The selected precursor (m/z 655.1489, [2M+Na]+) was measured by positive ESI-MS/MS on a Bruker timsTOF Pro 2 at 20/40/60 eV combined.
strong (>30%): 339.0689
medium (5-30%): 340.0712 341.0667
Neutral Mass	316.0794
Formula	C15H13FN4OS
